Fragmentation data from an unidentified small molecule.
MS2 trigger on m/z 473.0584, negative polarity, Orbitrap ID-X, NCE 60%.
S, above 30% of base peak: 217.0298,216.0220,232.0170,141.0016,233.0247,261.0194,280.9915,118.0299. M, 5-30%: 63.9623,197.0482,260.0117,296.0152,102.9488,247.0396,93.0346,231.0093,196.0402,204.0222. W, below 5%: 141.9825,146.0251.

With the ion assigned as [M-H]-, the free molecule has mass 473.0584 + 1.0073 = 474.0657.
Formula: C22H19ClN2O6S, +0.9 ppm, RDBE 14 (one of 243 candidates at 5 ppm).
Reading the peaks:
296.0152 C13H11ClNO3S-, loss of C9H7NO3
197.0482 C9H10ClN2O-, loss of C13H8O5S
146.0251 C8H4NO2-, loss of C14H14ClNO4S
141.0016 C6H5O2S-, loss of C16H13ClN2O4
118.0299 C7H4NO-, loss of C15H14ClNO5S
93.0346 C6H5O-, loss of C16H13ClN2O5S
63.9623 O2S-, loss of C22H18ClN2O4
Result: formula C22H19ClN2O6S, SMILES c1ccc(S(=O)(=O)N(CC(=O)Nc2ccc3c(c2)OCO3)c2cc(Cl)ccc2OC)cc1
